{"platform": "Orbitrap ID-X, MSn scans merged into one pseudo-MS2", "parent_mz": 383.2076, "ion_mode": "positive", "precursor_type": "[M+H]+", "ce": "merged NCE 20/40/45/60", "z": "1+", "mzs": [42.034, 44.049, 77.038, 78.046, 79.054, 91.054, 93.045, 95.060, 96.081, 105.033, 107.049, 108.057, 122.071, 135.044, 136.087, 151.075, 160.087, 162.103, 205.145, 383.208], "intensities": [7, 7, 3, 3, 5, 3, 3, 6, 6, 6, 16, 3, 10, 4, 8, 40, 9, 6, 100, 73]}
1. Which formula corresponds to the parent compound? C21H26N4O3
2. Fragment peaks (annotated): 205.145 C11H17N4+; 160.087 C9H10N3+; 151.075 C9H11O2+; 122.071 C6H8N3+; 107.049 C7H7O+
3. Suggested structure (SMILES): COc1ccc(CC(=O)N2CC3CN(c4nccc(C)n4)CC3C2)cc1OC
